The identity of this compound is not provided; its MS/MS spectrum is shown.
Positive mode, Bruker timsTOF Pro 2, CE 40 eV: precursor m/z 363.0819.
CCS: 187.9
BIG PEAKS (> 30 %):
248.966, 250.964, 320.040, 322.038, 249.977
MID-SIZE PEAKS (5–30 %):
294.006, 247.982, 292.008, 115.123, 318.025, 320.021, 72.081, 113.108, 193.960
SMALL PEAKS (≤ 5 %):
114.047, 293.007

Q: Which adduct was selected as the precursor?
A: [M+H]+
Q: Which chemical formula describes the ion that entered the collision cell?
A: C16H20BrN4O+
Q: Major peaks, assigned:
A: 320.040 C14H15BrN3O+; 292.008 C12H11BrN3O+; 249.977 C10H7BrN2O+; 248.966 C10H6BrN2O+; 247.982 C10H7BrN3+
Q: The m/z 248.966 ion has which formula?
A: C10H6BrN2O+
Q: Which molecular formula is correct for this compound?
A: C16H19BrN4O
Q: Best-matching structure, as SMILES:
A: CCN1CCN(C(=O)c2cc(-c3ccc(Br)cc3)n[nH]2)CC1
Q: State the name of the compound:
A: 1-[3-(4-BROMOPHENYL)-1H-PYRAZOLE-5-CARBONYL]-4-ETHYLPIPERAZINE
